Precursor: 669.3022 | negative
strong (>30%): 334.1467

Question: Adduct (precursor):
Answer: [2M-H]-
Question: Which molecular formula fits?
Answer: C18H22FNO4
Question: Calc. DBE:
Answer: 8
Question: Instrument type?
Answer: Bruker timsTOF Pro 2
Question: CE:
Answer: 20 eV
Question: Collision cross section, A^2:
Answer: 249.0
